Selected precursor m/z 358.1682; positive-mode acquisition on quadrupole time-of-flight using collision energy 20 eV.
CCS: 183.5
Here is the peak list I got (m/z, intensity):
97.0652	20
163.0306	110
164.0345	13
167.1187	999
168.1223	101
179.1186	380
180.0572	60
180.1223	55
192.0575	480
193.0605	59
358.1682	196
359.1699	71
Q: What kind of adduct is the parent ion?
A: [M+H]+
Q: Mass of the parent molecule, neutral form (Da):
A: 357.1601
Q: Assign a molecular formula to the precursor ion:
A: C18H21FN5O2+
Q: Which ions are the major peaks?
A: 192.0575 C9H7FN3O+, 180.0572 C8H7FN3O+, 163.0306 C8H4FN2O+
Q: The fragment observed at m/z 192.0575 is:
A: C9H7FN3O+
Q: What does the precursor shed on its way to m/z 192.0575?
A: C9H14N2O
Q: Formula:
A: C18H20FN5O2
Q: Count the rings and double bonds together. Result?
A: 11
Q: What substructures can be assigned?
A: amide; benzene ring; imidazole; pyrazole; aryl fluoride
Q: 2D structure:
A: n1(C)nccc1C1OCCCC1CNC(=O)c1cc(F)cc2[nH]cnc12
